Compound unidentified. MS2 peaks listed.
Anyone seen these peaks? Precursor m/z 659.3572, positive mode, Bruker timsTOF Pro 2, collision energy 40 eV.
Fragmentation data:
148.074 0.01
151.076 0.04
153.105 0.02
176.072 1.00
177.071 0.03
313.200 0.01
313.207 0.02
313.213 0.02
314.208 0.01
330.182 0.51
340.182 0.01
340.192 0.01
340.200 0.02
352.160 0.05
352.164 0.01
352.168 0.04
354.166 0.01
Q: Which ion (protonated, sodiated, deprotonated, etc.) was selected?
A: [2M+H]+
Q: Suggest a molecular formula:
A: C18H23N3O3
Q: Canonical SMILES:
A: c1cc(C(=O)N(C)C2CCN(CC=C)C2=O)ccc1CNC(C)=O
